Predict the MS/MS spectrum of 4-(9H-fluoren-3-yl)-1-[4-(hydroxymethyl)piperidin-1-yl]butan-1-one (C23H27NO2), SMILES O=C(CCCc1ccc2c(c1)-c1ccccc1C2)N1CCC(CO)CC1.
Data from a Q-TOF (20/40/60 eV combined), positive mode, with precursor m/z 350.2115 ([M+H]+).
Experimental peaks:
- 98.0965 / 14 (C6H12N+)
- 116.1074 / 100 (C6H14NO+)
- 178.0786 / 24 (C14H10+)
- 179.0861 / 51 (C14H11+)
- 184.1336 / 21 (C10H18NO2+)
- 217.1013 / 20 (C17H13+)
- 235.1126 / 46 (C17H15O+)
- 350.2120 / 93 (C23H28NO2+)
